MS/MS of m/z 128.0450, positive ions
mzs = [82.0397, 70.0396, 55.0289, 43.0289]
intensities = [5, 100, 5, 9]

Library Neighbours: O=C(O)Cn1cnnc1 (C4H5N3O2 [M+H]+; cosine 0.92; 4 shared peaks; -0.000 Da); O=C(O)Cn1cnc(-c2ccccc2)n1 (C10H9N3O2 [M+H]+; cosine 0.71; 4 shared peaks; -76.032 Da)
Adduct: [M+H]+
Candidate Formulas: C4H5N3O2 (-3.6 ppm)
Formula: C4H5N3O2
Fragments: 82.0397 C3H4N3+, 70.0396 C2H4N3+
Neutral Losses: CH2O2 (formic acid (or H2O + CO)) to 82.0397
Rdbe: 4
Smiles: O=C(O)Cn1cncn1
Name: Azole-TP 1,2,4 triazole acetic acid
Instrument: Orbitrap ID-X
Collision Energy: NCE 60%
